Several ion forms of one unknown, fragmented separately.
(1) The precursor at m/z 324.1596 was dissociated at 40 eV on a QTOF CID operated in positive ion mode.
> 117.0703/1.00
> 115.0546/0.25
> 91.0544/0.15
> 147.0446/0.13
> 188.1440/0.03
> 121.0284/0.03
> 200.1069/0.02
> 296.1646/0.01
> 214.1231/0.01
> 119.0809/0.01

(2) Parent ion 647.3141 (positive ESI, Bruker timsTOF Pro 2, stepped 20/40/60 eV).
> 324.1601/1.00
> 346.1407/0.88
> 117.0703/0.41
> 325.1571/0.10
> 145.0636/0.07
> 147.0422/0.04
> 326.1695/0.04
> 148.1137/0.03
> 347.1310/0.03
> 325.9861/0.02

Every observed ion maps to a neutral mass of 323.1523 from 324.1596 as [M+H]+; 323.1534 from 647.3141 as [2M+H]+.
Which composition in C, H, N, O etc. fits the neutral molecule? C20H21NO3
Major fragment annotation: from the [M+H]+ precursor, 188.1440 C13H18N+, 147.0446 C9H7O2+, 117.0703 C9H9+, 115.0546 C9H7+, 91.0544 C7H7+
Annotation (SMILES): CN(CC1COc2ccccc2O1)C(=O)C1(c2ccccc2)CC1
